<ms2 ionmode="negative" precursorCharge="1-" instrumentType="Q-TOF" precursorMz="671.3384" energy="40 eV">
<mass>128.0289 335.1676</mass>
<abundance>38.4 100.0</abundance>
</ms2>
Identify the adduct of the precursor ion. [2M-H]-. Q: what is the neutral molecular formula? C15H24N6OS. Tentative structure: CCc1nnc(NC(=O)NC(C)c2cn(C(C)(C)C)nc2C)s1. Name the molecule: 1-[1-(1-tert-butyl-3-methyl-1H-pyrazol-4-yl)ethyl]-3-(5-ethyl-1,3,4-thiadiazol-2-yl)urea.
